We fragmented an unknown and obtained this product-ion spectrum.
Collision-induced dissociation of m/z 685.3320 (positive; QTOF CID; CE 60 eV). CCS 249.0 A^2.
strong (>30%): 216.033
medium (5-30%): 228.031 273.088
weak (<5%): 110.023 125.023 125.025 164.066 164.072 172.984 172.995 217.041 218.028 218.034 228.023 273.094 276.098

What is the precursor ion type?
[2M+H]+
Computed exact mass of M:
342.1613
Molecular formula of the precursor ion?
C32H53N4O8S2+
Main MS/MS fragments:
228.031 C9H10NO4S+; 216.033 C8H10NO4S+
m/z 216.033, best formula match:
C8H10NO4S+
Formula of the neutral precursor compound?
C16H26N2O4S
Q: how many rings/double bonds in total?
5
Predicted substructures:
amide, sulfonamide, furan
Q: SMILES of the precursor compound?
Cc1oc(C(=O)N(C2CC2)C(C)C(C)C)cc1S(=O)(=O)N(C)C
Which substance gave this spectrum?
N-cyclopropyl-4-(dimethylsulfamoyl)-5-methyl-N-(3-methylbutan-2-yl)furan-2-carboxamide
